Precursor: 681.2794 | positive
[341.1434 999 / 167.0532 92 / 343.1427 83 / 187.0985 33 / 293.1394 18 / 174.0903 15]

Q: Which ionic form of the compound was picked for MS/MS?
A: [2M+H]+
Q: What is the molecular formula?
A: C18H20N4OS
Q: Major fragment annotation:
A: 341.1434 C18H21N4OS+, 187.0985 C10H11N4+, 167.0532 C9H11OS+
Q: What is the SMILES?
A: COc1cc(CNc2cccc(-c3nncn3C)c2)ccc1SC
Q: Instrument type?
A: Bruker timsTOF Pro 2
Q: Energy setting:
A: stepped 20/40/60 eV
Q: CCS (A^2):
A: 247.6
